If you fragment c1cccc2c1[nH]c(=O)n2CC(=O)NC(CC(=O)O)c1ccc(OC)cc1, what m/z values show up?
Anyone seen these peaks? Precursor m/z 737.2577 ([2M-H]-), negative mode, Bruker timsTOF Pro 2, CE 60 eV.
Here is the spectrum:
m/z	145.0398	147.0551	173.0351	190.0626	194.0806	308.1021
INTENSITY	15	2	34	100	6	5
